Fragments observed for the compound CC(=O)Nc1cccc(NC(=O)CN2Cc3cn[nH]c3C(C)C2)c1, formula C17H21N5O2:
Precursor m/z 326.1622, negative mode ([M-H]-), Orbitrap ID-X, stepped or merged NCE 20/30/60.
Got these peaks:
107.0610 508 C6H7N2-
133.0402 163 C7H5N2O-
149.0714 237 C8H9N2O-
175.0506 188 C9H7N2O2-
176.0822 188 C9H10N3O-
206.0927 245 C10H12N3O2-
284.1510 323 C15H18N5O-
326.1616 999 C17H20N5O2-
